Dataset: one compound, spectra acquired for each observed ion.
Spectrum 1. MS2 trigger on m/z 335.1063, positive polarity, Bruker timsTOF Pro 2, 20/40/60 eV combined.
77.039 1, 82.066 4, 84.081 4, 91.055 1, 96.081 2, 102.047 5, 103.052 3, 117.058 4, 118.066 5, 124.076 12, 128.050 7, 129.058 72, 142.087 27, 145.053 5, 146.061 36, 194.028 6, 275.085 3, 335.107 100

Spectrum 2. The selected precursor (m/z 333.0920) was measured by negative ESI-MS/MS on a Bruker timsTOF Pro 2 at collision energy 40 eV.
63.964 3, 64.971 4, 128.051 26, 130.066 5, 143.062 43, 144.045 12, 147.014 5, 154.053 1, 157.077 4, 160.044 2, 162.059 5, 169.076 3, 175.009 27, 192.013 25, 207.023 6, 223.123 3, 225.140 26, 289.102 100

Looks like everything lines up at 334.0990 from 335.1063 as [M+H]+, 334.0993 from 333.0920 as [M-H]- neutral.
{"formula": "C16H18N2O4S", "fragments": "from the [M-H]- precursor, 289.102 C15H17N2O2S-; 207.023 C9H7N2O2S-; 192.013 C9H6NO2S-; 175.009 C9H5NOS-; 128.051 C9H6N-", "smiles": "C(=O)(O)CC1CCCCN1S(=O)(=O)c1cccc2cnccc12"}
